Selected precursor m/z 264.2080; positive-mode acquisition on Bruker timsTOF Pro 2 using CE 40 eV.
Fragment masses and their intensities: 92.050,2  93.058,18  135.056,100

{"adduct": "[M+H]+", "formula": "C15H25N3O", "groups": "urea; pyridine", "smiles": "CC(C)CN(CC(C)C)C(=O)NCc1cccnc1"}
